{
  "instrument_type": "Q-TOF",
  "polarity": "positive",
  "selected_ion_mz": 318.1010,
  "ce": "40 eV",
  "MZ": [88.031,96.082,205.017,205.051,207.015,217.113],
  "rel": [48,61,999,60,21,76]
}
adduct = [M+H-NH3]+
formula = C16H19ClN4O2
precursor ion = C16H17ClN3O2+
fragments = 205.017 C10H6ClN2O+, 96.082 C6H10N+
smiles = n1c(C(=O)NC(C(N)=O)C(C)CC)ccn1-c1ccc(Cl)cc1
